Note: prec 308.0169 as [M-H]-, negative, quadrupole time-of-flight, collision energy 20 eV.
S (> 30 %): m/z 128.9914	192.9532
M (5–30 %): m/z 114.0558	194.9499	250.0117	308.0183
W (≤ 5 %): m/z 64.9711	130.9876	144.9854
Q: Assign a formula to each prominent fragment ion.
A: 250.0117 C9H10ClFNO2S-; 192.9532 C6H3ClFO2S-; 128.9914 C6H3ClF-; 114.0558 C5H8NO2-
Q: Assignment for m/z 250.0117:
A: C9H10ClFNO2S-
Q: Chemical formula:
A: C11H13ClFNO4S
Q: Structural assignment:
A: CCCN(CC(=O)O)S(=O)(=O)c1cc(F)ccc1Cl
